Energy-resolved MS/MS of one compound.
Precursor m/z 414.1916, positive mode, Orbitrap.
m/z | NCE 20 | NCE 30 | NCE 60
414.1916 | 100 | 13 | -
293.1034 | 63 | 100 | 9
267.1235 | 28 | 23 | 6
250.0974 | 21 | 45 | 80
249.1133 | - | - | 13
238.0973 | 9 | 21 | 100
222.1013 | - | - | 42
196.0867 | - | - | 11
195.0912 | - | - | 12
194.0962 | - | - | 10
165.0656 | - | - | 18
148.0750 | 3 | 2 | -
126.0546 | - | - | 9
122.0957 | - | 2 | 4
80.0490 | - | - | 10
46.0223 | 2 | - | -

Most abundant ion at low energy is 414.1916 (C24H24N5O2+); at high energy it is 238.0973 (C14H12N3O+).
{"adduct": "[M+H]+", "fragments": "293.1034 C16H13N4O2+, 267.1235 C15H15N4O+, 250.0974 C15H12N3O+, 249.1133 C15H13N4+, 238.0973 C14H12N3O+, 222.1013 C14H12N3+, 196.0867 C12H10N3+", "formula": "C24H23N5O2", "smiles": "c12nc3cc(-c4ccccc4)[nH]n3c(=O)c1CN(C(=O)Nc1cccc(CC)c1)CC2"}
